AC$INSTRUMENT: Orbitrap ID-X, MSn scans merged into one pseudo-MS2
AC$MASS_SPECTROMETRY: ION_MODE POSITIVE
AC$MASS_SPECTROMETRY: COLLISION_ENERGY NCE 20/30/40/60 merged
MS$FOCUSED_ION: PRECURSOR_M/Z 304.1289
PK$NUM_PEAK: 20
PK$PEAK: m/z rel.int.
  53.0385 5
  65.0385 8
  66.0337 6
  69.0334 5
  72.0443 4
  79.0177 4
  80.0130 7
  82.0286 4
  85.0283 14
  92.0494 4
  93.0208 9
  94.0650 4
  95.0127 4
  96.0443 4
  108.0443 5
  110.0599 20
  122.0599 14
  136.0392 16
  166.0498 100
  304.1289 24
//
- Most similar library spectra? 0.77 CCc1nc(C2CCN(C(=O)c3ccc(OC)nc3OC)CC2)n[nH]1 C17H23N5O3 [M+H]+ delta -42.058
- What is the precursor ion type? [M+H]+
- Which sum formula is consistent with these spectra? C15H17N3O4
- Which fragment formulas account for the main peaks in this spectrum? 166.0498 C8H8NO3+; 136.0392 C7H6NO2+; 122.0599 C7H8NO+; 110.0599 C6H8NO+; 93.0208 C5H3NO+
- Enter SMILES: COc1ccc(C(=O)NCc2cccnc2OC)c(OC)n1
- Known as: 2,6-DIMETHOXY-N-[(2-METHOXYPYRIDIN-3-YL)METHYL]PYRIDINE-3-CARBOXAMIDE
